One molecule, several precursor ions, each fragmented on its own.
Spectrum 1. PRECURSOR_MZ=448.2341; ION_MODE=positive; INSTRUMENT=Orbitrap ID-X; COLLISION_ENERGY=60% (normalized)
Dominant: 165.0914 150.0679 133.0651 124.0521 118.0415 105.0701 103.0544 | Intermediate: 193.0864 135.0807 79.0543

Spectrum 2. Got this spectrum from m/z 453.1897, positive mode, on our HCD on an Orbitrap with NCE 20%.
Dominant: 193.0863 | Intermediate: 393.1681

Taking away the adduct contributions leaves 430.2003 from 448.2341 as [M+NH4]+, 430.2005 from 453.1897 as [M+Na]+.
Q: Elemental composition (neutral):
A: C24H30O7
Q: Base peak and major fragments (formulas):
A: from the [M+NH4]+ precursor, 165.0914 C10H13O2+; 150.0679 C9H10O2+; 133.0651 C9H9O+; 118.0415 C8H6O+; 105.0701 C8H9+
Q: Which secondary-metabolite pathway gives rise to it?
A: Shikimates and Phenylpropanoids > Lignans
Q: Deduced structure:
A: C=CCc1cc(OC)c(OC(C)C(OC(C)=O)c2ccc(OC)c(OC)c2)c(OC)c1
Q: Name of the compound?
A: Maceneolignan H
Q: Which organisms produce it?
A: Myristica fragrans
